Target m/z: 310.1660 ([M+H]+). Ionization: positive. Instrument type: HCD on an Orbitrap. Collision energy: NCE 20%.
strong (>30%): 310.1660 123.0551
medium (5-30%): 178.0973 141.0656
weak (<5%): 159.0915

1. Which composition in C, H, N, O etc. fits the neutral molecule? C17H19N5O
2. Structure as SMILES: Cc1cc(C(=O)N2CC(n3c(C)nc4ccccc43)C2)nn1C
